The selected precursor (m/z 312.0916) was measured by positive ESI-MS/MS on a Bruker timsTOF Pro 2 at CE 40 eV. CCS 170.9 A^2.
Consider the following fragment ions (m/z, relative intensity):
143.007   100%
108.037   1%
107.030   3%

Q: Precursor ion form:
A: [M+H]+
Q: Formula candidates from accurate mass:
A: C7H15ClFN9S (-0.1 ppm), C9H12F3N5O4 (+0.6 ppm), C11H16ClF2N3O3 (-1.6 ppm), C14H15ClFN3O2 (+2.1 ppm); 52 CHNOPSFCl formulas within 10 ppm
Q: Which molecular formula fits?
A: C14H15ClFN3O2
Q: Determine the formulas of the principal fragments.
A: 143.007 C7H5ClF+
Q: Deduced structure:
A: O=C1NCC2CN(Cc3cc(F)ccc3Cl)CCN2C1=O
Q: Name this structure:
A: 8-[(2-chloro-5-fluorophenyl)methyl]-octahydro-1H-[1,4]diazino[1,2-a]pyrazine-3,4-dione
